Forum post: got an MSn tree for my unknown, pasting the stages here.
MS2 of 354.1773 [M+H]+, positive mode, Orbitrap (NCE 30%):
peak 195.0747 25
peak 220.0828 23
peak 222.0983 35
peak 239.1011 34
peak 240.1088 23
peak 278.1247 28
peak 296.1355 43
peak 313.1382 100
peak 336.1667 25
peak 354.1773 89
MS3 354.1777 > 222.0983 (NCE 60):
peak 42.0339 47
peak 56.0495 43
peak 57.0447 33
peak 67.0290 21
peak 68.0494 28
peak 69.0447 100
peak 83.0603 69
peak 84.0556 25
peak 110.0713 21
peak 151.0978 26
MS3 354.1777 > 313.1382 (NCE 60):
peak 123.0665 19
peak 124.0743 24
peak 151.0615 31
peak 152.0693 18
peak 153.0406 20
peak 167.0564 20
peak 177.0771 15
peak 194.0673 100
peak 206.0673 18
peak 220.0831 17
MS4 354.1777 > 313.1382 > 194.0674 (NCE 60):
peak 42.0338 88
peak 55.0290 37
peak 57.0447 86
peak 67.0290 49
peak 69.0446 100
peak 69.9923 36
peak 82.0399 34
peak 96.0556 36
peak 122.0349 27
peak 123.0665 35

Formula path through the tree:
C15H24N5O5+ -(C6H12O3)-> C9H12N5O2+
C15H24N5O5+ -(C3H5)-> C12H19N5O5+ -(C5H11O3)-> C7H8N5O2+
Provide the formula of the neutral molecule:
C15H23N5O5
Annotated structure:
C=CCOCC(O)Cn1c(NCC(C)O)nc2c1c(=O)[nH]c(=O)n2C
